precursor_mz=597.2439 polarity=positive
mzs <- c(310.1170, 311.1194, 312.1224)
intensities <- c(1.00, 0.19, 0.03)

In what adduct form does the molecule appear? [2M+Na]+
Neutral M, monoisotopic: 287.1270
Elemental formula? C15H17N3O3
Which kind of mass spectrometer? Bruker timsTOF Pro 2
Energy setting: 20 eV
CCS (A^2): 278.5
